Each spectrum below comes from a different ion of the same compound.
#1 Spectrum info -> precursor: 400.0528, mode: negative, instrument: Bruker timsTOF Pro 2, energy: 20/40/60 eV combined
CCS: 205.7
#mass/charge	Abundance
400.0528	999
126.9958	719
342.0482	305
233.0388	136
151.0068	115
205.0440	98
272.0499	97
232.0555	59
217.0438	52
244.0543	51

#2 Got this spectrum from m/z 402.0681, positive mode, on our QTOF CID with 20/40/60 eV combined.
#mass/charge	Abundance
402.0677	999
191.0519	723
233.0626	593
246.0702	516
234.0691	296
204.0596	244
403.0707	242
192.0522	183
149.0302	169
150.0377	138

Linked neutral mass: 401.0601 from 400.0528 as [M-H]-, 401.0608 from 402.0681 as [M+H]+
Predicted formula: C19H16ClN3O3S. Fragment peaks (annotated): from the [M+H]+ precursor, 246.0702 C12H12N3OS+, 204.0596 C10H10N3S+. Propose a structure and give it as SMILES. CC(=O)Nc1ccc(-c2csc(NC(=O)COc3ccc(Cl)cc3)n2)cc1.
